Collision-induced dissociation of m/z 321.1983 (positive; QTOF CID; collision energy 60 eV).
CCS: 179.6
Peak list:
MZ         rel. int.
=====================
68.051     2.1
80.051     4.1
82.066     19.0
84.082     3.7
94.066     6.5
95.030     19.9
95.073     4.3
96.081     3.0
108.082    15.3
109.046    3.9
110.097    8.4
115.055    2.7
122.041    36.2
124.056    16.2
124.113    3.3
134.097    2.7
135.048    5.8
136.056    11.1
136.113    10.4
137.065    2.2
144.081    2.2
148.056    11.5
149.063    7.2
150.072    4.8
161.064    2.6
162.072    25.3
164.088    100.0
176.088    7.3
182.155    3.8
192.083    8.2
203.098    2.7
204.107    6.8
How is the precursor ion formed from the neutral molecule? [M+H]+. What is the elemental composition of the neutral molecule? C18H25FN2O2. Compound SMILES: N1(C2CCCN(c3cccc(F)c3)C2=O)CCC(OCC)CC1.
